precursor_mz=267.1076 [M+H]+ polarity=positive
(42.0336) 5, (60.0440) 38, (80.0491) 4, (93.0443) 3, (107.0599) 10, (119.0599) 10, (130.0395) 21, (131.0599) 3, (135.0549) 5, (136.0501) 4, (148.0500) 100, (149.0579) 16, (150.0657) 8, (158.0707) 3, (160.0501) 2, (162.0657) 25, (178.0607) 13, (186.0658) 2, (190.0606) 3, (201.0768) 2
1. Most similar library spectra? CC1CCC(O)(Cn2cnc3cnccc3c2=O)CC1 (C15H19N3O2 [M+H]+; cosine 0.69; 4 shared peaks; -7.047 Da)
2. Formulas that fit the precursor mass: C13H21Cl2F (-0.4 ppm), C10H18O8 (+0.6 ppm), C11H22O3S2 (-2.7 ppm), C9H16F2N4OS (-3.6 ppm), C11H14N4O4 (-4.4 ppm); 10 CHNOPSFCl formulas within 5 ppm
3. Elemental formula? C11H14N4O4
4. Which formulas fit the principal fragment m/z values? 178.0607 C8H8N3O2+; 162.0657 C8H8N3O+; 150.0657 C7H8N3O+; 149.0579 C7H7N3O+; 148.0500 C7H6N3O+; 130.0395 C7H4N3+; 60.0440 C2H6NO+; 42.0336 C2H4N+
5. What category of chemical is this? Organoheterocyclic compounds / Pyrrolopyrimidines
6. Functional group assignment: alcohol, secondary amine, pyrrolidine, pyrimidine
7. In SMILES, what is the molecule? O=c1nc[nH]c2c(C3NC(CO)C(O)C3O)c[nH]c12
8. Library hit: Forodesine
9. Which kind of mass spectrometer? Orbitrap ID-X
10. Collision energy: NCE 60%
